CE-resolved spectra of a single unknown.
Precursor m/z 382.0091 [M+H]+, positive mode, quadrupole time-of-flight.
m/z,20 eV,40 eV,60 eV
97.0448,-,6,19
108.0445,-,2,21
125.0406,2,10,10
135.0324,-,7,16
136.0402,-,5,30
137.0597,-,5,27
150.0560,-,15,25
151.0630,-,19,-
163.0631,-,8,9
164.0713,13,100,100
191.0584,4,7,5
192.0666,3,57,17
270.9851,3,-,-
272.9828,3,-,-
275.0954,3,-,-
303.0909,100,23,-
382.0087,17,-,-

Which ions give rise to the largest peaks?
303.0909 C16H14FNO4+; 151.0630 C8H9NO2+; 137.0597 C8H9O2+; 125.0406 C7H6FO+; 97.0448 C6H6F+
Neutral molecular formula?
C16H13BrFNO4
Elucidated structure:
O=C(COc1ccccc1F)Nc1cc2c(cc1Br)OCCO2
Name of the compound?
N-(7-bromo-2,3-dihydro-1,4-benzodioxin-6-yl)-2-(2-fluorophenoxy)acetamide
